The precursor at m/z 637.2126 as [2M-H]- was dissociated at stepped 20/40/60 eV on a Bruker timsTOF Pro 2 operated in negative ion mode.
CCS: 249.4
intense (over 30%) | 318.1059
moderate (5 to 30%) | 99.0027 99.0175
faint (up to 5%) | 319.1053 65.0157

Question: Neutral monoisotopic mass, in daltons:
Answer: 319.1103
Question: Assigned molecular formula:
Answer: C14H17N5O2S
Question: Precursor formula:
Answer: C28H33N10O4S2-
Question: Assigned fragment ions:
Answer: 99.0027 C3H3N2S-
Question: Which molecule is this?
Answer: 1-{[2-(morpholin-4-yl)pyridin-3-yl]methyl}-3-(1,3-thiazol-2-yl)urea
Question: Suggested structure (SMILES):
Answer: O=C(NCc1cccnc1N1CCOCC1)Nc1nccs1
